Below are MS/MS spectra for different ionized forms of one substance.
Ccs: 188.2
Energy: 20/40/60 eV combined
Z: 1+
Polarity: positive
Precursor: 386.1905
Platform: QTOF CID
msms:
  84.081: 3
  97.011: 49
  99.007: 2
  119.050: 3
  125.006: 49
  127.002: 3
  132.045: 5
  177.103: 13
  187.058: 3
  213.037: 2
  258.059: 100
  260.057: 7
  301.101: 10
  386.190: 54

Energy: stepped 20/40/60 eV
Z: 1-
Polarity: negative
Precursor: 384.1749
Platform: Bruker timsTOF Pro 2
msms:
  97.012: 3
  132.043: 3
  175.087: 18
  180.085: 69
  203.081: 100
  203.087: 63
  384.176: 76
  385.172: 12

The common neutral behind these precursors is 385.1832 from 386.1905 as [M+H]+, 385.1822 from 384.1749 as [M-H]-.
FORMULA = C21H27N3O2S
FRAGMENTS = from the [M+H]+ precursor, 301.101 C16H17N2O2S+; 258.059 C14H12NO2S+; 177.103 C10H13N2O+; 125.006 C6H5OS+; 97.011 C5H5S+
SMILES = C1CCCCN1Cc1ccc(C(=O)NCc2cccc(C(=O)NCC)c2)s1
NAME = N-{[3-(ethylcarbamoyl)phenyl]methyl}-5-[(piperidin-1-yl)methyl]thiophene-2-carboxamide
